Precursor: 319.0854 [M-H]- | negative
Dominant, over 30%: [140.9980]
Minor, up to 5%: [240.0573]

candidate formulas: C16H17ClN2O3 (-0.3 ppm), C12H18F2N4S2 (-4.4 ppm), C14H22ClO4P (-5.5 ppm), C17H20O2S2 (+6.9 ppm); 73 CHNOPSFCl formulas within 10 ppm
formula: C16H17ClN2O3
groups: amide, benzene ring, pyridine, aryl chloride
smiles: c1(OC(C)C)ccc(NC(=O)c2ccc(C)[nH]c2=O)c(Cl)c1
instrument: Bruker timsTOF Pro 2
collision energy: 60 eV
ccs: 190.9
